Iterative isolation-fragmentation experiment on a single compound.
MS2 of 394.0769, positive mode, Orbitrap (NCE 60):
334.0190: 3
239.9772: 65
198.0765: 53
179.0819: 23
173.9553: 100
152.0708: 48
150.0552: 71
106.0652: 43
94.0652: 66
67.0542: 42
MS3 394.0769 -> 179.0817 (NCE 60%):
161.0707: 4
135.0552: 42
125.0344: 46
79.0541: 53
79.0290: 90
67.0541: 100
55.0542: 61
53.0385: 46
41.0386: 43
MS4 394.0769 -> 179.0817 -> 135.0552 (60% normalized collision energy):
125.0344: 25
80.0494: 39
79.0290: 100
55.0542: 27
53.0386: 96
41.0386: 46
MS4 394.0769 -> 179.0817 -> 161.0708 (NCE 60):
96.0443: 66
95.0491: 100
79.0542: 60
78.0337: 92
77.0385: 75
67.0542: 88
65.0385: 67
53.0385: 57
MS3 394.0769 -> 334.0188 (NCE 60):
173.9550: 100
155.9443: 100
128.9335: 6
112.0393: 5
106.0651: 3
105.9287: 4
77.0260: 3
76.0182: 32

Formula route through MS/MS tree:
C17H21BrN3O3+ -(C8H10BrNO)-> C9H11N2O2+ -(C2H4O)-> C7H7N2O+
C17H21BrN3O3+ -(C8H10BrNO)-> C9H11N2O2+ -(H2O)-> C9H9N2O+
C17H21BrN3O3+ -(C3H8O)-> C14H13BrN3O2+
Q: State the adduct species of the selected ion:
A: [M+H]+
Q: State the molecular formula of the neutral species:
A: C17H20BrN3O3
Q: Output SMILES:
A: CC(C)N(C(=O)c1coc(C2CCOCC2)n1)c1ccc(Br)cn1
